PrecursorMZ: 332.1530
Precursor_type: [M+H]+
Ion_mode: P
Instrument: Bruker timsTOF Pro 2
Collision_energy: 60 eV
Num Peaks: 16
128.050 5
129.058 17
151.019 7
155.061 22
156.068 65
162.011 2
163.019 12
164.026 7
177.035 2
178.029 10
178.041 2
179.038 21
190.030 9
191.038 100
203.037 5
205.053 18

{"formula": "C18H22ClN3O", "smiles": "CCCC(=O)NC1CCN(c2ccnc3cc(Cl)ccc23)CC1", "name": "N-[1-(7-chloroquinolin-4-yl)piperidin-4-yl]butanamide"}
